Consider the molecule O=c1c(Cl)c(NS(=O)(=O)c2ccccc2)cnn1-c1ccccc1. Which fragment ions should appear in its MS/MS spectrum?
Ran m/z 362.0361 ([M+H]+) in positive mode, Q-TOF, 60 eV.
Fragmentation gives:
        Mass      rel_int          ion
      77.040        100.0        C6H5+
      87.996         11.7
     103.042         16.9
     104.050         27.4
     131.061         47.7
     132.045         23.2
     159.055         11.7
     165.022         27.9
     167.014         23.7
     186.067         14.6    C10H8N3O+
     194.024         17.3
     220.028         16.7  C10H7ClN3O+
Collision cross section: 180.2
